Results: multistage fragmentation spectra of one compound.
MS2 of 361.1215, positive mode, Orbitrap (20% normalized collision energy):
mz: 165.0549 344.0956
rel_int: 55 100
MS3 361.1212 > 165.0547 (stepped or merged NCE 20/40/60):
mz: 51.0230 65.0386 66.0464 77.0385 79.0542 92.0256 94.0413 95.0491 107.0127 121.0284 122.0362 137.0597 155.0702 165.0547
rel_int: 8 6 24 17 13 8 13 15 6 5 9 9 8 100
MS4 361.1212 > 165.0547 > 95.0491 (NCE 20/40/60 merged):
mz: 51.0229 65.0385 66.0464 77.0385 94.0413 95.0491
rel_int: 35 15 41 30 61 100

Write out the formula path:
C18H21N2O4S+ -(C9H12N2OS)-> C9H9O3+ -(C3H2O2)-> C6H7O+
- Precursor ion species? [M+H]+
- From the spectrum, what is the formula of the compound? C18H20N2O4S
- Any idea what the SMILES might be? COc1ccc(C(=O)Nc2sc3c(c2C(N)=O)CCCC3)cc1OC
